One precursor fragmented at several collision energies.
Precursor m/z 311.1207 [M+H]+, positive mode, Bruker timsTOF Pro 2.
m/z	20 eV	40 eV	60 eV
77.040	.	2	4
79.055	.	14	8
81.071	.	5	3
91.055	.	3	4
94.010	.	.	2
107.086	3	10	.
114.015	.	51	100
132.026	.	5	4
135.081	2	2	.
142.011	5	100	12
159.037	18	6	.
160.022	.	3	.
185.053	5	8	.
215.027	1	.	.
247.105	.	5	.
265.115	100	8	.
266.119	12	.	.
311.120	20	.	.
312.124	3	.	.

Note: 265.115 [C14H15F2N2O+] is the top peak at low CE, replaced by 114.015 [C5H2F2N+] once the energy is high.
Identify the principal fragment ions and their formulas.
265.115 C14H15F2N2O+; 159.037 C6H5F2N2O+; 142.011 C6H2F2NO+; 114.015 C5H2F2N+
Which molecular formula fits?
C15H16F2N2O3
Structure, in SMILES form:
C(=O)(O)C1CC2CCCCC2N1C(=O)c1ncc(F)cc1F
